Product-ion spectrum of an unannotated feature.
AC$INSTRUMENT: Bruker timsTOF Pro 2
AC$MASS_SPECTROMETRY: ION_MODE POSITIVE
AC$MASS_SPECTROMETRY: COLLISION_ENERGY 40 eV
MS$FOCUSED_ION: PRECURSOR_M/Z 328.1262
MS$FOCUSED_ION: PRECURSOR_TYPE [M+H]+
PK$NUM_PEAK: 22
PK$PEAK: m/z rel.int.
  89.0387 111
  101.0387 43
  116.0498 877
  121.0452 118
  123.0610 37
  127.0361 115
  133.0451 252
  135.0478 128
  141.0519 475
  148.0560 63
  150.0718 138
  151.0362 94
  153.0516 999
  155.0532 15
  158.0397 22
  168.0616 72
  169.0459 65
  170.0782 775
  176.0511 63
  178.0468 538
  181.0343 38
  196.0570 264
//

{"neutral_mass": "327.1183", "precursor_ion": "C18H16F2N3O+", "fragments": "178.0468 C10H6F2N+; 170.0782 C9H10F2N+; 153.0516 C9H7F2+; 141.0519 C8H7F2+; 116.0498 C8H6N+", "formula": "C18H15F2N3O", "rdbe": "12", "groups": "nitrile; urea; benzene ring; aryl fluoride", "smiles": "N#Cc1cccc(CNC(=O)N2CCc3c(F)ccc(F)c3C2)c1"}
